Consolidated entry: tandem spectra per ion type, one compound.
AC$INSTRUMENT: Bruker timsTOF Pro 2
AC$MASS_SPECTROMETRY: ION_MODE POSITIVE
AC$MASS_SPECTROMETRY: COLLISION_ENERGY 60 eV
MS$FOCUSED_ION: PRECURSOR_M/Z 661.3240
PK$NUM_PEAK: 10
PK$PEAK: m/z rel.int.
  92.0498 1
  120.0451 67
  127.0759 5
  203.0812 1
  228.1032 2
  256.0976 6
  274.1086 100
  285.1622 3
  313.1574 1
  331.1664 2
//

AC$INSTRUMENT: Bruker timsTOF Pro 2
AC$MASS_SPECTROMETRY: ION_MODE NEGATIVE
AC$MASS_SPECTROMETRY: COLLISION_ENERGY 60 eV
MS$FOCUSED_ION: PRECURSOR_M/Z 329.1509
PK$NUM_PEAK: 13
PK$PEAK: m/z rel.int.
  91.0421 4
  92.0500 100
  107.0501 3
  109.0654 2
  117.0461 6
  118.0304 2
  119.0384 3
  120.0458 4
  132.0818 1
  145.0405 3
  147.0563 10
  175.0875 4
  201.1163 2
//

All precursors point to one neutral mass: 330.1584 from 661.3240 as [2M+H]+; 330.1582 from 329.1509 as [M-H]-.
- Formula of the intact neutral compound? C18H22N2O4
- Major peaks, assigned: from the [M-H]- precursor, 175.0875 C10H11N2O-; 147.0563 C8H7N2O-; 120.0458 C7H6NO-; 117.0461 C7H5N2-; 92.0500 C6H6N-
- 2D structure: c1cc(NC(=O)CC2(C(=O)O)CCCC2)ccc1C(=O)NC1CC1
